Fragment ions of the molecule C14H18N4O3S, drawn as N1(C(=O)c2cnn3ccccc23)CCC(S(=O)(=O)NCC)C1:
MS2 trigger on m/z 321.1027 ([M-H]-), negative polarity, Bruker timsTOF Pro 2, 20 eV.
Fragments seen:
mass:
64.971, 108.013, 177.071, 257.140, 321.103
height:
0.02, 1.00, 0.25, 0.04, 0.76
